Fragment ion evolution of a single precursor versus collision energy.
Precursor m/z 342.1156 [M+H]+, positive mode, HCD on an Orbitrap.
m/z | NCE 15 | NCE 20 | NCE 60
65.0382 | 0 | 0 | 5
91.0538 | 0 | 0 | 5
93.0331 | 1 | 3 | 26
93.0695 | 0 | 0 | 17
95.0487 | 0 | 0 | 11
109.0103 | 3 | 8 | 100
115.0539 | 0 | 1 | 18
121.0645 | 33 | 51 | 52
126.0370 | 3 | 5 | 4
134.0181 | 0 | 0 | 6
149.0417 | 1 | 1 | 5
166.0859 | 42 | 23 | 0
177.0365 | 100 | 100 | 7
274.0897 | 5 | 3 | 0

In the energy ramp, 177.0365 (C10H9OS+) starts as the base peak and 109.0103 (C6H5S+) ends as it.
1. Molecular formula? C19H19NO3S
2. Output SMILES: CC(Oc1ccccc1)C(=O)NCC(c1ccsc1)c1ccco1
